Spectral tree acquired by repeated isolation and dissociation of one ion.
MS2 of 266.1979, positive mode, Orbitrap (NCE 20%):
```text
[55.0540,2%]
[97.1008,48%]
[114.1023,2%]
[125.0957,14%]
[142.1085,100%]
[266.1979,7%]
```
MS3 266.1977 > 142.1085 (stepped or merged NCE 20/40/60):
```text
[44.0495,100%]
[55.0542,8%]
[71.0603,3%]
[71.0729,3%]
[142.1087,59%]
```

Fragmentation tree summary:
C13H24N5O+ -(C8H12O)-> C5H12N5+
ADDUCT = [M+H]+
FORMULA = C13H23N5O
SMILES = C(=O)(C1CCCC1(C)C)N(C)CC(C)c1nn[nH]n1
